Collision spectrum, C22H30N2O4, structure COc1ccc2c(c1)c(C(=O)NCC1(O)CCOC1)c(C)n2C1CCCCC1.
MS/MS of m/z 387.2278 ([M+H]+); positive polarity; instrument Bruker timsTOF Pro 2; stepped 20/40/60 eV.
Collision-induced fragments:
145.0530 4
160.0767 3 C10H10NO+
173.0482 15
188.0715 71 C11H10NO2+
270.1496 100 C17H20NO2+
387.2283 16 C22H31N2O4+
CCS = 201.8
